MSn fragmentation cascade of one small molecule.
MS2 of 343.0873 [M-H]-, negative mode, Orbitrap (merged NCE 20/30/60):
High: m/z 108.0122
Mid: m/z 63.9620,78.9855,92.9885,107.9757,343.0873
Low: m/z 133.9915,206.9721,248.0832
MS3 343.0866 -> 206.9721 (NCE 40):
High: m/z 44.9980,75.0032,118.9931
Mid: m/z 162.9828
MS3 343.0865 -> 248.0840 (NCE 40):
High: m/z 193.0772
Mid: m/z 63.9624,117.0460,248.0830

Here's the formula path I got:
C16H15N4O3S- -(CH5NO2S)-> C15H10N3O-
formula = C16H16N4O3S
smiles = CNS(=O)(=O)CC(=O)Nc1ccc(-n2ncc3ccccc32)cc1
